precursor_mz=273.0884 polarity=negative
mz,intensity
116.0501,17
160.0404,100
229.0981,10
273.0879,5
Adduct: [M-H]-
Neutral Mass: 274.0954
Formula: C14H14N2O4
Fragments: 229.0981 C13H13N2O2-, 160.0404 C9H6NO2-, 116.0501 C8H6N-
Smiles: N#CCc1cccc(C(=O)N2CCOCC2C(=O)O)c1
Instrument: Bruker timsTOF Pro 2
Collision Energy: 20 eV
Ccs: 164.2
